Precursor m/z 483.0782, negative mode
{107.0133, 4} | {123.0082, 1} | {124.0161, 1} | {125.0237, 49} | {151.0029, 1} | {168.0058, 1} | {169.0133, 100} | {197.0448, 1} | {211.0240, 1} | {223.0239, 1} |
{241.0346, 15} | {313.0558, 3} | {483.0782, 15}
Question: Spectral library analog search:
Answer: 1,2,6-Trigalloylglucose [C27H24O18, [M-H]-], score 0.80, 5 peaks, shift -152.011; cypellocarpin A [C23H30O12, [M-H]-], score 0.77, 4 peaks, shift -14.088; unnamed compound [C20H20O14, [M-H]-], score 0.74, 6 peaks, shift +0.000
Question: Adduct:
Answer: [M-H]-
Question: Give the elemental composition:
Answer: C20H20O14
Question: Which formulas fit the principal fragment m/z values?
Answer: 313.0558 C13H13O9-, 241.0346 C10H9O7-, 169.0133 C7H5O5-, 125.0237 C6H5O3-, 107.0133 C6H3O2-
Question: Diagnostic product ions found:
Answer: 169.0133 = gallate
Question: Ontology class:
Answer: Benzenoids / Benzene and substituted derivatives
Question: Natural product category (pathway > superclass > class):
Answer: Shikimates and Phenylpropanoids > Phenolic acids (C6-C1)
Question: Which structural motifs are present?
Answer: ester, phenol, alcohol, benzene ring
Question: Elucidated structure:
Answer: O=C(OCC1OC(O)C(O)(COC(=O)c2cc(O)c(O)c(O)c2)C1O)c1cc(O)c(O)c(O)c1
Question: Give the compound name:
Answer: Hamamelitannin
Question: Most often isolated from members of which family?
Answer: Hamamelidaceae
Question: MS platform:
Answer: Orbitrap ID-X
Question: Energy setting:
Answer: merged NCE 20/45/60
